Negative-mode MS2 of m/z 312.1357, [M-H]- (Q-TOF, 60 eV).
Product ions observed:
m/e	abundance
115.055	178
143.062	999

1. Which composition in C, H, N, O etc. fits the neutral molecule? C17H19N3O3
2. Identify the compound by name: 1-(1-ethyl-5-phenyl-1H-pyrazole-4-carbonyl)-3-methylazetidine-3-carboxylic acid
3. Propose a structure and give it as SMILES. CCn1ncc(C(=O)N2CC(C)(C(=O)O)C2)c1-c1ccccc1
